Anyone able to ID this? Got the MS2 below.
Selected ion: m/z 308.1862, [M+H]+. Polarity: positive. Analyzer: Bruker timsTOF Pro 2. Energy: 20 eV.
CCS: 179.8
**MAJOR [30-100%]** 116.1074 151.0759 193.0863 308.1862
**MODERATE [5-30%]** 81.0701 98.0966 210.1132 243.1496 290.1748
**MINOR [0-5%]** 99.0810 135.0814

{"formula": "C17H25NO4", "smiles": "COc1ccc(CCC(=O)NC2CCC(O)CC2)cc1OC"}
